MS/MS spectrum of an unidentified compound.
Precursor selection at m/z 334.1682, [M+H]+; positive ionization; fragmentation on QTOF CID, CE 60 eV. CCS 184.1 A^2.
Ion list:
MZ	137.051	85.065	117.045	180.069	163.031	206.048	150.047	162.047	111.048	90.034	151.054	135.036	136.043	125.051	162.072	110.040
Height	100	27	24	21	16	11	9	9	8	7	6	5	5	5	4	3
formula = C16H20FN5O2
smiles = CC1CCOC1C(=O)Nc1ccc(-c2nnnn2C(C)C)c(F)c1
name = N-{3-fluoro-4-[1-(propan-2-yl)-1H-1,2,3,4-tetrazol-5-yl]phenyl}-3-methyloxolane-2-carboxamide
